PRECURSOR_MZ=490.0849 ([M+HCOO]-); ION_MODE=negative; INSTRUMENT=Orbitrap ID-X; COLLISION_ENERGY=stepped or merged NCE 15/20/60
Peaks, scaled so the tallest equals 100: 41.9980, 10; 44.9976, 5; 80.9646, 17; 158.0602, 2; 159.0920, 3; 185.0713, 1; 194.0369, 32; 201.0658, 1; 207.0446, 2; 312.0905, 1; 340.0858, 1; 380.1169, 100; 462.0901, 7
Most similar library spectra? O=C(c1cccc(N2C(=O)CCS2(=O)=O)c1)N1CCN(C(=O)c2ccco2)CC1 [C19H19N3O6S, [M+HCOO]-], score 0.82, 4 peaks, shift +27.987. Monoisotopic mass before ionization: 445.0863. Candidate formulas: C12H19ClF6N5O2P (-0.5 ppm), C21H20ClN3O4S (+0.9 ppm), C11H21ClFN9O3S2 (-3.2 ppm); 159 CHNOPSFCl formulas within 5 ppm. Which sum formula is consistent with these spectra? C21H20ClN3O4S. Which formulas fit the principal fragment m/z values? 380.1169 C21H19ClN3O2-; 41.9980 CNO-. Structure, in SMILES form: CC1CS(=O)(=O)N(c2ccc(C(=O)NCCc3c[nH]c4ccccc34)c(Cl)c2)C1=O.
